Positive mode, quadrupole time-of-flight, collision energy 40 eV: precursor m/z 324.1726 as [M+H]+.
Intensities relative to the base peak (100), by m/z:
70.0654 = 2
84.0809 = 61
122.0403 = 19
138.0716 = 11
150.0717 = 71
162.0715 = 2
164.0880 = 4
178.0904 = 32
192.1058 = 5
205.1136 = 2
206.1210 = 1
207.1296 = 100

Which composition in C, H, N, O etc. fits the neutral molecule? C16H22FN3O3
Identify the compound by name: (2R)-2-{2-[4-(4-fluorophenyl)piperazin-1-yl]propanamido}propanoic acid
Structure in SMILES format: C(=O)(NC(C)C(=O)O)C(C)N1CCN(c2ccc(F)cc2)CC1
